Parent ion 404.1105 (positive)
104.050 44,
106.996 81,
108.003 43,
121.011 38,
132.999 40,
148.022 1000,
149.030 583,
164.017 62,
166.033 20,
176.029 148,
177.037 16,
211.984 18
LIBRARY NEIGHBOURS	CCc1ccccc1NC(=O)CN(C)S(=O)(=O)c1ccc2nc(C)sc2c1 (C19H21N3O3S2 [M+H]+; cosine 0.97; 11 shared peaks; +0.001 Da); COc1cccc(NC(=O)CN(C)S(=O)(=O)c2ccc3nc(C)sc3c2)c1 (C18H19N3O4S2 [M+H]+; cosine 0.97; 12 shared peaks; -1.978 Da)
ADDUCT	[M+H]+
CANDIDATE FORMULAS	C17H22ClNO8 (-0.4 ppm), C19H21N3O3S2 (+2.0 ppm), C13H24Cl2FN5O2S (+5.1 ppm); 172 CHNOPSFCl formulas within 10 ppm
FORMULA	C19H21N3O3S2
FRAGMENTS	149.030 C8H7NS+; 148.022 C8H6NS+; 104.050 C7H6N+
SMILES	Cc1ccc(C)c(NC(=O)CN(C)S(=O)(=O)c2ccc3nc(C)sc3c2)c1
INSTRUMENT	Bruker timsTOF Pro 2
COLLISION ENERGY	60 eV
CCS	200.0
